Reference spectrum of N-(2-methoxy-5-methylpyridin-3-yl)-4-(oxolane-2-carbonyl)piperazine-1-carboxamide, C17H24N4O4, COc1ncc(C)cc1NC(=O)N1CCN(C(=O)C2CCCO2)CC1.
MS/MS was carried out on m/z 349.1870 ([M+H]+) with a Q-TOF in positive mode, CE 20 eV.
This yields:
- 349.1877,51
- 211.1085,100
- 199.1449,2
- 185.1294,46
- 183.1133,15
- 181.0977,5
- 167.1187,10
- 165.0664,19
- 157.0612,12
- 113.0715,32
- 87.0927,8
- 71.0503,12
CCS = 180.2
